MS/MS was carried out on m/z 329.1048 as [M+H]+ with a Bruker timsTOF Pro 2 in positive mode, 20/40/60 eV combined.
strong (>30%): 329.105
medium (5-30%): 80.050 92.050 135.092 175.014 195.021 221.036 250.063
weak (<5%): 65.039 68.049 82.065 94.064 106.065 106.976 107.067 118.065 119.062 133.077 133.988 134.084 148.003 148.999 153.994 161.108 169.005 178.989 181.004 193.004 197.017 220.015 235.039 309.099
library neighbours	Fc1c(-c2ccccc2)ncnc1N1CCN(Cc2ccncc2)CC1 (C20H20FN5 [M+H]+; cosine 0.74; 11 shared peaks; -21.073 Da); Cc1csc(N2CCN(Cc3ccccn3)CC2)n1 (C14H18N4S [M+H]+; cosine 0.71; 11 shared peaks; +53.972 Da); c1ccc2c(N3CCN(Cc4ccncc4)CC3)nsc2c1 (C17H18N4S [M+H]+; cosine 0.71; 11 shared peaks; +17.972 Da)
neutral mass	328.0970
candidate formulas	C14H15F3N4S (+1.7 ppm), C12H22Cl2N2O4 (+5.7 ppm), C8H18ClFN8OS (-6.6 ppm); 71 CHNOPSFCl formulas within 10 ppm
formula	C14H15F3N4S
fragments	195.021 C6H6F3N2S+, 135.092 C8H11N2+, 92.050 C6H6N+
rdbe	8
smiles	FC(F)(F)c1csc(N2CCN(Cc3ccccn3)CC2)n1
